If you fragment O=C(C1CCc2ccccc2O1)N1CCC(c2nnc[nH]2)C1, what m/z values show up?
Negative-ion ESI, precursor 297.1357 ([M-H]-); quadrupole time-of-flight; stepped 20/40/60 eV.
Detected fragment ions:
above 30% of base peak: 137.084 [C6H9N4-], 297.136 [C16H17N4O2-] | 5-30%: 94.042 [C4H4N3-], 108.057 [C5H6N3-], 135.068 [C6H7N4-], 191.094 [C9H11N4O-] | below 5%: 159.045 [C10H7O2-]
Ion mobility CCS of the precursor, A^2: 174.6
